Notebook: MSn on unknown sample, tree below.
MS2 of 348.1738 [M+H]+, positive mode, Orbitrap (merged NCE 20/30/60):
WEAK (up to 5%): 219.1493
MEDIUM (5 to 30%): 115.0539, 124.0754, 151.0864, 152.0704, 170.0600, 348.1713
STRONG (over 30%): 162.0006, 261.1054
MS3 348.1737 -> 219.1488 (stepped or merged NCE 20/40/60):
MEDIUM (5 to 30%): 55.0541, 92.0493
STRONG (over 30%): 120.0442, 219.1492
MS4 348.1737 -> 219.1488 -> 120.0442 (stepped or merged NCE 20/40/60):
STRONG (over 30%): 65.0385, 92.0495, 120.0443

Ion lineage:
C18H26N3O2S+ -(C5H7NOS)-> C13H19N2O+ -(C6H13N)-> C7H6NO+
Question: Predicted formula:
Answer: C18H25N3O2S
Question: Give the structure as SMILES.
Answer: CC(C)C(=O)NC(=S)Nc1ccc(C(=O)N2CCCCCC2)cc1
